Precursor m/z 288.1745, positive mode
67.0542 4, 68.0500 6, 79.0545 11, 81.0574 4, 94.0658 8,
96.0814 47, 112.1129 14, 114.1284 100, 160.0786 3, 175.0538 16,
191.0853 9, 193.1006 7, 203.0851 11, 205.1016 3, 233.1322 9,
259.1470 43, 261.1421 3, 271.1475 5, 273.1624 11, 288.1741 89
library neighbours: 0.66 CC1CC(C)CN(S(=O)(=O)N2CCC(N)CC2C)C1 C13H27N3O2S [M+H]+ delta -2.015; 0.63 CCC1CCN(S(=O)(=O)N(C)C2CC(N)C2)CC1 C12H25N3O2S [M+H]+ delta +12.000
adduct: [M+H]+
neutral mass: 287.1667
formula: C13H25N3O2S
smiles: CCC1CCN(S(=O)(=O)NC2CC3(C2)CC3N)CC1
instrument: Bruker timsTOF Pro 2
collision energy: 20 eV
ccs: 170.0
